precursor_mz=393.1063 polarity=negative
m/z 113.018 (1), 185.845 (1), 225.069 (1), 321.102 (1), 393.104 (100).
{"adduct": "[M-H]-", "candidate_formulas": "C17H22N4O3S2 (+0.6 ppm), C13H18F3N6O3P (+1.4 ppm), C16H18N4O8 (+2.8 ppm), C11H20Cl2N10O2 (-3.0 ppm), C16H17F2N6O2P (+4.3 ppm); 95 CHNOPSFCl formulas within 5 ppm", "formula": "C17H22N4O3S2", "instrument": "Orbitrap ID-X", "collision_energy": "NCE 20"}
